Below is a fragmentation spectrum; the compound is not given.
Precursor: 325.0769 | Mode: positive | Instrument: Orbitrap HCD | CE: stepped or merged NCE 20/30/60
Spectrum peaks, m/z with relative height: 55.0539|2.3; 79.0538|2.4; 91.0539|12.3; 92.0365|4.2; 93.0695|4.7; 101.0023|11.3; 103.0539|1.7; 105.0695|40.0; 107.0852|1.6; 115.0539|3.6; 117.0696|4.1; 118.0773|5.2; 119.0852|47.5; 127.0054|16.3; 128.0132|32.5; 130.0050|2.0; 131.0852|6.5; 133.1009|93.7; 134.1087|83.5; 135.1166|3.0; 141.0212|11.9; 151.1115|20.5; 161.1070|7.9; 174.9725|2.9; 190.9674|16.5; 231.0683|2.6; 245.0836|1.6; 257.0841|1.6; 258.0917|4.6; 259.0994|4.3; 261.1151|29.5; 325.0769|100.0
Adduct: [M+H]+
Formula: C15H17ClN2O2S
Groups: aniline nitrogen, sulfonamide, benzene ring, pyridine, aryl chloride
Smiles: Cc1cc(C)c(C)c(S(=O)(=O)Nc2ccc(Cl)cn2)c1C
Name: N-(5-chloro-2-pyridinyl)-2,3,5,6-tetramethylbenzenesulfonamide
